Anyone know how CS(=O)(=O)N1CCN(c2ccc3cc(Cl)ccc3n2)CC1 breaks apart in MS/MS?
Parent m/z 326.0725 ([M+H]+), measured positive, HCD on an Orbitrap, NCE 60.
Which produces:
68.0491 6 C4H6N+, 69.0569 2 C4H7N+, 164.0260 6 C9H7ClN+, 178.0293 23, 179.0370 100 C9H8ClN2+, 180.0210 4, 191.0372 34 C10H8ClN2+, 192.0449 3, 203.0373 9 C11H8ClN2+, 205.0530 18 C11H10ClN2+, 217.0531 8 C12H10ClN2+
